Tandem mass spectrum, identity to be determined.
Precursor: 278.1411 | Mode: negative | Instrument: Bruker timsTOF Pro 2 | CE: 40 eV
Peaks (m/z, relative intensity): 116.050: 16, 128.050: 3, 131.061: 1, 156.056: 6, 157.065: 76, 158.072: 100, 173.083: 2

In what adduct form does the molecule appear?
[M-H]-
Which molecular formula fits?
C16H17N5
Which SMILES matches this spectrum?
Cc1ncccc1CNC(c1ccccc1)c1nnc[nH]1
